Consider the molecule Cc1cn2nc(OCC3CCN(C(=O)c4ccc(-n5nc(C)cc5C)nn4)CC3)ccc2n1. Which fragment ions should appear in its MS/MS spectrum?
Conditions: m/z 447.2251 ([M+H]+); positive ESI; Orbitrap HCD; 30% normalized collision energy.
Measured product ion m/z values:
98.0962 [11] C6H12N+
150.0660 [8] C7H8N3O+
185.0821 [13] C10H9N4+
219.0877 [11]
298.1662 [100] C16H20N5O+
306.1462 [10]
447.2243 [7] C23H27N8O2+
